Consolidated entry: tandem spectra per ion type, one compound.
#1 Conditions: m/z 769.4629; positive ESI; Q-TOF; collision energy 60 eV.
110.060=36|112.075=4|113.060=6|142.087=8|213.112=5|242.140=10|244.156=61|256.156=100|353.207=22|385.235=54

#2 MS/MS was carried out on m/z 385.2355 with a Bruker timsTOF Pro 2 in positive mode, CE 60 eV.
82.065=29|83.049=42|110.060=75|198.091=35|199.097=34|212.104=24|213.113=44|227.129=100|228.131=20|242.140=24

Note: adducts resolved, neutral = 384.2278 from 769.4629 as [2M+H]+; 384.2282 from 385.2355 as [M+H]+.
{"formula": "C20H28N6O2", "fragments": "from the [M+H]+ precursor, 227.129 C13H15N4+, 213.113 C12H13N4+, 199.097 C11H11N4+, 110.060 C6H8NO+, 83.049 C5H7O+", "smiles": "COCC1(C(=O)N2CCC(c3nccc(-c4cnn(C)c4)n3)CC2)CCNC1", "name": "2-{1-[3-(methoxymethyl)pyrrolidine-3-carbonyl]piperidin-4-yl}-4-(1-methyl-1H-pyrazol-4-yl)pyrimidine"}
